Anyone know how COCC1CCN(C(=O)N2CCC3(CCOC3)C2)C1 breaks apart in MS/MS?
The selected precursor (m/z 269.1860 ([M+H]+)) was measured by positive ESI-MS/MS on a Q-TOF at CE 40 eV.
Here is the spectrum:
# m 5–30 %
83.0498 [C5H7O+] / 97.0655 [C6H9O+] / 107.0493 [C7H7O+] / 108.0810 [C7H10N+] / 109.0648 [C7H9O+] / 110.0594 [C6H8NO+] / 136.0760 [C8H10NO+] / 142.0868 [C7H12NO2+]
# s > 30 %
77.0388 [C6H5+] / 79.0545 [C6H7+] / 81.0701 [C6H9+] / 82.0651 [C5H8N+] / 83.0858 [C6H11+] / 91.0545 [C7H7+] / 93.0702 [C7H9+] / 111.0810 [C7H11O+] / 124.0761 [C7H10NO+] / 126.0555 [C6H8NO2+] / 126.0921 [C7H12NO+] / 154.0869 [C8H12NO2+]
